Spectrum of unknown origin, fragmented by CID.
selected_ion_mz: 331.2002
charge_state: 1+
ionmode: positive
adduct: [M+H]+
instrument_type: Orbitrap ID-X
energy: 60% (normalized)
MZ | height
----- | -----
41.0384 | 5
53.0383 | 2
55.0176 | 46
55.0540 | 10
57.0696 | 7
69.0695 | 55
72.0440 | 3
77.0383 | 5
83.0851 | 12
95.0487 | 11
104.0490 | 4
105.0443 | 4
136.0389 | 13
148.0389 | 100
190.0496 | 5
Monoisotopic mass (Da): 330.1943. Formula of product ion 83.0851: C6H11+. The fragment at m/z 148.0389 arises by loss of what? C11H21NO. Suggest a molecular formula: C19H26N2O3. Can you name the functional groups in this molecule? amide, benzene ring. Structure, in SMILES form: CC1(C)CC(C)CC(NC(=O)CCn2c(=O)oc3ccccc32)C1.
